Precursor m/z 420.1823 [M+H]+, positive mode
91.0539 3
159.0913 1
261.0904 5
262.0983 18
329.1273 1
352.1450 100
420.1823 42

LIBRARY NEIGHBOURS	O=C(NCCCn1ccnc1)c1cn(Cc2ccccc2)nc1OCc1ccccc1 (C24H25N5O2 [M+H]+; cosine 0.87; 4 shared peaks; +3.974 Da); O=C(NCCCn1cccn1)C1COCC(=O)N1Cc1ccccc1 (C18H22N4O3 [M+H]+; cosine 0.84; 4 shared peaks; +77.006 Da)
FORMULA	C23H22FN5O2
FRAGMENTS	262.0983 C13H13FN3O2+; 91.0539 C7H7+
DIAGNOSTIC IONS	91.0539 = benzyl/tropylium
SMILES	O=C(NCCCn1ccnc1)c1nn(-c2ccc(F)cc2)cc1OCc1ccccc1
INSTRUMENT	Orbitrap ID-X
COLLISION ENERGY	NCE 20%
